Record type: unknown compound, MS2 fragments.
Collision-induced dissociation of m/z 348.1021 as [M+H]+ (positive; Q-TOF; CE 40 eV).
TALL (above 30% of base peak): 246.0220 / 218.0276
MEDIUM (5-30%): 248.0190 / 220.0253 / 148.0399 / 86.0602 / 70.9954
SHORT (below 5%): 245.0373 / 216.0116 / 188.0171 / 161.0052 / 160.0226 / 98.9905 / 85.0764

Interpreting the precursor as [M+H]+ gives M = 348.1021 - 1.0073, i.e. 347.0948 Da.
Of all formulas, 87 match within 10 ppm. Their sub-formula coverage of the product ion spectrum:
C14H11F2N7O2 +1.7 ppm, 94%
C10H16F3N3O7 +2.3 ppm, 94%
C16H17N3O4S +2.4 ppm, 95%
Fragment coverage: C16H17N3O4S equals C14H11F2N7O2. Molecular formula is C16H17N3O4S (+2.4 ppm, RDBE 10).
Interpreting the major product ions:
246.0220 C12H8NO3S+, loss of C4H10N2O
218.0276 C11H8NO2S+, loss of C5H10N2O2
188.0171 C10H6NOS+, loss of C6H12N2O3
86.0602 C4H8NO+, loss of C12H10N2O3S
Proposed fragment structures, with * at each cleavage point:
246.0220 *C(=O)Cc1csc(-c2ccc3c(c2)OCO3)n1
218.0276 *Cc1csc(-c2ccc3c(c2)OCO3)n1
86.0602 *CCCC(N)=O
Output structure C(CNC(=O)Cc1csc(-c2ccc3c(c2)OCO3)n1)CC(N)=O, formula C16H17N3O4S.
